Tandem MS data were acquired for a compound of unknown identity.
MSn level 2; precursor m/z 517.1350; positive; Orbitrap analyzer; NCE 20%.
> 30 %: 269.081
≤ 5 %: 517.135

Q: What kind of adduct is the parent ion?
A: [M+H]+
Q: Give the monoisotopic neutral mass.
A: 516.1268
Q: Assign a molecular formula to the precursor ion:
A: C25H25O12+
Q: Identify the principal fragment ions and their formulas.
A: 269.081 C16H13O4+
Q: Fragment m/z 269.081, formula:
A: C16H13O4+
Q: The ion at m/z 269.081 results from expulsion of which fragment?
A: C9H12O8
Q: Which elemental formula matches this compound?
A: C25H24O12
Q: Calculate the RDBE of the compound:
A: 14
Q: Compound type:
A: Isoflavonoid O-glycosides
Q: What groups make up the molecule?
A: carboxylic acid, ester, alcohol, methoxy, glycoside, benzene ring
Q: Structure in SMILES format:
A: OC1C(Oc2ccc3c(=O)c(-c4ccc(OC)cc4)coc3c2)OC(COC(=O)CC(=O)O)C(O)C1O
